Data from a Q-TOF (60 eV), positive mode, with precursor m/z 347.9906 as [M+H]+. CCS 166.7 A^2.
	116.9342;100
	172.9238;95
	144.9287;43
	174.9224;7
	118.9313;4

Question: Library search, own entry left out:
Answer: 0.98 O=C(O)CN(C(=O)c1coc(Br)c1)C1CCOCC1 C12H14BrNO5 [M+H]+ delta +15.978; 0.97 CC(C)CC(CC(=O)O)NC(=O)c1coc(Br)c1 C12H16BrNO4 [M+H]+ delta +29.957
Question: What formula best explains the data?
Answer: C12H14BrNO4S
Question: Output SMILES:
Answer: C=CCN(C(=O)c1coc(Br)c1)C1CCS(=O)(=O)C1
